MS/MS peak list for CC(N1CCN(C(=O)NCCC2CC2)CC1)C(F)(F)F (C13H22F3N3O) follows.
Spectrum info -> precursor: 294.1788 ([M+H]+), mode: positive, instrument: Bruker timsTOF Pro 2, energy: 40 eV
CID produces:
# +++ (> 30 %)
183.111 [C7H14F3N2+] 140.068 [C5H9F3N+] 209.090 [C8H12F3N2O+] 167.079 [C6H10F3N2+]
# ++ (5–30 %)
181.095 [C7H12F3N2+] 120.062 [C5H8F2N+] 112.063 [C5H8N2O+] 87.092 [C4H11N2+]
